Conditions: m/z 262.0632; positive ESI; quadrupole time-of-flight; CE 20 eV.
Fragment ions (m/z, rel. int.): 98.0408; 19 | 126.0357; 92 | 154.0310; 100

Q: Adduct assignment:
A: [M+H]+
Q: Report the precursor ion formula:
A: C12H9FN3O3+
Q: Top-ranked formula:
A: C12H8FN3O3
Q: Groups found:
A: pyridine, furan, aryl fluoride
Q: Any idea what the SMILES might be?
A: O=c1ccc(F)cn1Cc1nc(-c2ccoc2)no1
